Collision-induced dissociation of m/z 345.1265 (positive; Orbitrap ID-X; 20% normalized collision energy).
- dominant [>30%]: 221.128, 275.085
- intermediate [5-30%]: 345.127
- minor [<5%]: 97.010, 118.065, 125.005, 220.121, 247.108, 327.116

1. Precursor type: [M+H]+
2. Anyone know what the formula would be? C18H20N2O3S
3. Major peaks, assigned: 327.116 C18H19N2O2S+, 275.085 C14H15N2O2S+, 221.128 C12H17N2O2+, 125.005 C6H5OS+, 97.010 C5H5S+
4. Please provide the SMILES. CN1C(=O)C(C)(C)COc2ccc(NC(=O)Cc3cccs3)cc21
